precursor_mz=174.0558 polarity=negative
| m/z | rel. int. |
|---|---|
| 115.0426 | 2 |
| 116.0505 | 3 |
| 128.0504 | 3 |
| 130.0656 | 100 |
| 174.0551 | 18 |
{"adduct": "[M-H]-", "neutral_mass": "175.0633", "candidate_formulas": "C10H9NO2 (-1.4 ppm), C5H10ClN5 (+3.4 ppm)", "formula": "C10H9NO2", "precursor_ion": "C10H8NO2-", "neutral_losses": "CO2 (carbon dioxide) to 130.0656, CH2O2 (formic acid (or H2O + CO)) to 128.0504", "groups": "carboxylic acid; benzene ring; indole", "smiles": "Cn1c(C(=O)O)cc2ccccc21", "instrument": "Orbitrap ID-X, MSn scans merged into one pseudo-MS2", "collision_energy": "stepped or merged NCE 15/20/40/60"}
